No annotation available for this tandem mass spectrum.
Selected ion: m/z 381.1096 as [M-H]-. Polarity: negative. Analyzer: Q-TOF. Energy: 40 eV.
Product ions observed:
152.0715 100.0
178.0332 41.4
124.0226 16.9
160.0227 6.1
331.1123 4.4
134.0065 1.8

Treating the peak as [M-H]- leaves a neutral of 381.1096 + 1.0073 = 382.1169 Da.
150 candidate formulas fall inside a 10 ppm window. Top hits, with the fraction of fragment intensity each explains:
C13H18N8O4S -0.8 ppm, 100%
C14H24Cl2N4O4 -1.5 ppm, 100%
C18H20F2N2O3S +1.6 ppm, 100%
C13H15F5N6O2 -2.1 ppm, 100%
Fragment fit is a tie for C18H20F2N2O3S and C13H18N8O4S. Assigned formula C18H20F2N2O3S (+1.6 ppm, RDBE 9).
Fragment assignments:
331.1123 C17H19N2O3S-, loss of CF2
178.0332 C9H8NOS-, loss of C9H11F2NO2
160.0227 C9H6NS-, loss of C9H13F2NO3
152.0715 C8H10NO2-, loss of C10H9F2NOS
124.0226 C6H6NS-, loss of C12H13F2NO3
The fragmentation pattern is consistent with O=C(CCN1C(=O)C2CCCCC2C1=O)Nc1ccccc1SC(F)F, formula C18H20F2N2O3S.
